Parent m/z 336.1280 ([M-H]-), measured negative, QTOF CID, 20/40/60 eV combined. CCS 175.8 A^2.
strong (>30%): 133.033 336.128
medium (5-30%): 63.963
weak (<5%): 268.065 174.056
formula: C17H23NO4S
precursor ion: C17H22NO4S-
fragments: 268.065 C12H14NO4S-; 133.033 C5H9O2S-; 63.963 O2S-
groups: amide, sulfone, benzene ring
smiles: O=C(CCS(=O)(=O)C1CCCC1)NC1CCOc2ccccc21
